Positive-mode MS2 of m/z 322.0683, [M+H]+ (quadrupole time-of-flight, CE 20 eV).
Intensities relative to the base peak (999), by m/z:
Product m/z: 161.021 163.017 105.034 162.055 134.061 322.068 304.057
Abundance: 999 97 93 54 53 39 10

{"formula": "C14H15N3O2S2", "name": "N-[4-methyl-5-(methylsulfanyl)-1,3-thiazol-2-yl]-2-(phenylformamido)acetamide", "smiles": "CSc1sc(NC(=O)CNC(=O)c2ccccc2)nc1C"}
